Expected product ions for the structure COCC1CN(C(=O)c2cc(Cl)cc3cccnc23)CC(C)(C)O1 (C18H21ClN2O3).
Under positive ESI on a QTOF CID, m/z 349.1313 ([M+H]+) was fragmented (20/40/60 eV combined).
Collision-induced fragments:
strong (>30%): 162.011 [C9H5ClN+] 190.006 [C10H5ClNO+] 331.121 [C18H20ClN2O2+] 349.132 [C18H22ClN2O3+]
medium (5-30%): 127.042 [C9H5N+] 142.123 [C8H16NO+]
weak (<5%): 84.081 [C5H10N+] 126.034 [C9H4N+]
Collision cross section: 181.2
